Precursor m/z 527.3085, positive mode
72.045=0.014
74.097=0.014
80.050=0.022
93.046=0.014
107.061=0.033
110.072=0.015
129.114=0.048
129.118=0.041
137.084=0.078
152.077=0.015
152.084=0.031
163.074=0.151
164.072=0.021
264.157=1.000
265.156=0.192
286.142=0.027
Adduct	[2M+H]+
Formula	C11H17N7O
Fragments	264.157 C11H18N7O+; 107.061 C6H7N2+
Smiles	CC(Nc1ccc2nnnn2n1)C(=O)NC(C)(C)C
Instrument	Bruker timsTOF Pro 2
Collision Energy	stepped 20/40/60 eV
Ccs	221.6
